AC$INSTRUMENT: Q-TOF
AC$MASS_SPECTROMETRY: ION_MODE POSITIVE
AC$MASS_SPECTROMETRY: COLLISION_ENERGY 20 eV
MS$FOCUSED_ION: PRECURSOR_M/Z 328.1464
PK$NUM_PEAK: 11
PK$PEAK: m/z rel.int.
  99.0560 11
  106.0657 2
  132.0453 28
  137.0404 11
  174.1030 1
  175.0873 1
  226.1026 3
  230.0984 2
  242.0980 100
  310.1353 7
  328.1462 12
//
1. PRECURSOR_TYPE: [M+H]+
2. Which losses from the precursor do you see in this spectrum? H2O (water) to 310.1353
3. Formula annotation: C18H18FN3O2
4. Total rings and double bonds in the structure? 11
5. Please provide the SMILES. c1cccc(NC(=O)c2cc(C)ccc2F)c1CN1CCNC1=O
